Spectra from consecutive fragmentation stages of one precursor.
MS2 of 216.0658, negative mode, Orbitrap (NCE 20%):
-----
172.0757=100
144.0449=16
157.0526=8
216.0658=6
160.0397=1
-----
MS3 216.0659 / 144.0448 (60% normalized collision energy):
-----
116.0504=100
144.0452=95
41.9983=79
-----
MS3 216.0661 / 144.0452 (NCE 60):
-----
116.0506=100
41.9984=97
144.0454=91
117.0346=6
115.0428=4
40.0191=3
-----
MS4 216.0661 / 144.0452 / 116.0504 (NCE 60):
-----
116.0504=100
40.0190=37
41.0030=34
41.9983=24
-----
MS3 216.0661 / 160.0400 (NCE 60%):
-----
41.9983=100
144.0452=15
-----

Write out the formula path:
C12H10NO3-, minus C3H4O2 gives C9H6NO-, minus CO gives C8H6N-
C12H10NO3-, minus C3H4O gives C9H6NO2-
Question: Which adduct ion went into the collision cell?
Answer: [M-H]-
Question: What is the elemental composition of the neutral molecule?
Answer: C12H11NO3
Question: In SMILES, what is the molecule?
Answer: CC(C(=O)O)n1ccc2ccccc2c1=O
